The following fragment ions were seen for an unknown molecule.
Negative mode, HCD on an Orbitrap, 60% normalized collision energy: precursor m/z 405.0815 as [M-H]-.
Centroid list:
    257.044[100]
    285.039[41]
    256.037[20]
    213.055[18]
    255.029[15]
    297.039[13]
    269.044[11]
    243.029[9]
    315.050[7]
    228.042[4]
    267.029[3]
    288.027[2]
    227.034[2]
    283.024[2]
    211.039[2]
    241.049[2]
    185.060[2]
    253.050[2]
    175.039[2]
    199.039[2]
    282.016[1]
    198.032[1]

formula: C19H18O10
smiles: O=c1c2cc(O)ccc2oc2cc(O)c(C3OC(CO)C(O)C(O)C3O)c(O)c12
name: Neolancerin
main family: Hypericaceae
